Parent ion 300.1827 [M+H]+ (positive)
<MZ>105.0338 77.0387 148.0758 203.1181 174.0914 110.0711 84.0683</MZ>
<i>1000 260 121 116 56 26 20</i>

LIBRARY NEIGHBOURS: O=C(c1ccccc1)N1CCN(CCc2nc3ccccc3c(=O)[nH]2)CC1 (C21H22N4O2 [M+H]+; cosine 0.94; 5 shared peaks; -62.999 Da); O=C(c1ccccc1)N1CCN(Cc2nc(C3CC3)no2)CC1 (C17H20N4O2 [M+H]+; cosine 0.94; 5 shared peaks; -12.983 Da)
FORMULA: C16H21N5O
RDBE: 9
GROUPS: amide, tertiary amine, benzene ring, piperazine
SMILES: CCc1nc(CN2CCN(C(=O)c3ccccc3)CC2)n[nH]1
INSTRUMENT: Bruker timsTOF Pro 2
COLLISION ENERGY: 40 eV
CCS: 177.1
